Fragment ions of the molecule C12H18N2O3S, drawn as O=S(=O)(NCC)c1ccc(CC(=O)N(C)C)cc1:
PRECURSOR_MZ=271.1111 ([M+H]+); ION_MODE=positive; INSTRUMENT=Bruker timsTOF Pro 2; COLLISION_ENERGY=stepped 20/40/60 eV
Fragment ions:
# high, >30%
226.0540	162.0919
# mid, 5-30%
271.1118	190.0977	164.1059	134.0968	118.0656	94.0655	91.0546	79.9800	72.0445
# low, <5%
132.0810	119.0725	119.0500	106.0654	89.0385
Ion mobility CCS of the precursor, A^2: 167.6
